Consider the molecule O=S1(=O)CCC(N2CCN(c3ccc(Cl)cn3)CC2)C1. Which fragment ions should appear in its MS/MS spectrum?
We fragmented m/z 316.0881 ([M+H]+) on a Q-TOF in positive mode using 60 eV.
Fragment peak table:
strong (>30%): 111.995 [C5H3ClN+] 155.038 [C7H8ClN2+]
medium (5-30%): 76.019 [C5H2N+] 119.061 [C7H7N2+] 128.027 129.022 [C5H6ClN2+] 141.022 [C6H6ClN2+] 153.022 [C7H6ClN2+] 165.022 [C8H6ClN2+] 166.029 181.053 [C9H10ClN2+]
weak (<5%): 92.050 [C6H6N+] 114.010 [C5H5ClN+] 162.059 [C6H12NO2S+] 167.037 [C8H8ClN2+] 180.033 [C8H7ClN3+]
